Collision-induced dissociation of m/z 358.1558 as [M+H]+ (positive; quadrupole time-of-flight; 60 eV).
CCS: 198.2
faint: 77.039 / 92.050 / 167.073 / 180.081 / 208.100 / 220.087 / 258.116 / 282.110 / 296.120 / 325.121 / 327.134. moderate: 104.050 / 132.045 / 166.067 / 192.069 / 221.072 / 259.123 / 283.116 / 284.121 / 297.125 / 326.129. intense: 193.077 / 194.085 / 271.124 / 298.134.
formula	C22H19N3O2
smiles	C(=O)(Nc1cccc(COC)c1)c1ccc(-n2cnc3ccccc32)cc1
